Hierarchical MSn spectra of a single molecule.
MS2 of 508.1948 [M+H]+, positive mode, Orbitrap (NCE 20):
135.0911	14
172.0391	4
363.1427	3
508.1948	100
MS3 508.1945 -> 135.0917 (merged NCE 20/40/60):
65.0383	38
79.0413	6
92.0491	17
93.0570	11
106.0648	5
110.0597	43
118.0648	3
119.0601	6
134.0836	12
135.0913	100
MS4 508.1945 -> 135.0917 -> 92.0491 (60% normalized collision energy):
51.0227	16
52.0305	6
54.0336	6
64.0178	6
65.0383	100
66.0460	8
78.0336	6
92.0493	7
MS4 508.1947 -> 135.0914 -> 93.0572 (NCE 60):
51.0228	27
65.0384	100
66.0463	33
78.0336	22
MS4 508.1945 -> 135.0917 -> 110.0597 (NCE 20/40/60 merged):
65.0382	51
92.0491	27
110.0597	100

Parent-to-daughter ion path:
C27H25F3N5O2+ -(C19H14F3N3O2)-> C8H11N2+ -(C2H5N)-> C6H6N+
C27H25F3N5O2+ -(C19H14F3N3O2)-> C8H11N2+ -(C2H4N)-> C6H7N+
State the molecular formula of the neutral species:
C27H24F3N5O2
What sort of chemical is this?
Anilides
Chemical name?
SPHINX31
Structure, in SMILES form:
c1cc(-c2ccc(C(=O)Nc3cc(C(F)(F)F)ccc3N3CCN(Cc4ccccn4)CC3)o2)ccn1
